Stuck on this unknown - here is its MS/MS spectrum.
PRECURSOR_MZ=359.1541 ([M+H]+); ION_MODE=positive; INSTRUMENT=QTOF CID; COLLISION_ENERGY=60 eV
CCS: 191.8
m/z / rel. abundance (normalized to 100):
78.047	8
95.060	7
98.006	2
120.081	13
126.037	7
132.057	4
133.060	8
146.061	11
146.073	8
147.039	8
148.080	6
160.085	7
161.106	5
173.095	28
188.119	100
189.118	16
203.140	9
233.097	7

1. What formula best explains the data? C18H22N4O2S
2. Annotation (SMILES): Cc1ccc(S(=O)(=O)Nc2ccc3c(c2)nc(C(C)(C)C)n3C)cn1
